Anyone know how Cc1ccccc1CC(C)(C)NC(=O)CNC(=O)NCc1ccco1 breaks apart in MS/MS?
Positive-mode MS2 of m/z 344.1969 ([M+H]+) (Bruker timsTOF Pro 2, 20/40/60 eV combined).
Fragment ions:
- Major (>30%): 75.055 [C2H7N2O+]	81.034 [C5H5O+]	105.070 [C8H9+]	221.165 [C13H21N2O+]
- Moderate (5-30%): 101.035 [C3H5N2O2+]	119.086	147.117 [C11H15+]	164.144 [C11H18N+]	181.061 [C8H9N2O3+]
- Minor (<5%): 77.039 [C6H5+]	79.054 [C6H7+]	103.055 [C8H7+]	153.067 [C7H9N2O2+]	155.082 [C7H11N2O2+]	198.088 [C8H12N3O3+]	247.145 [C14H19N2O2+]
CCS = 185.7
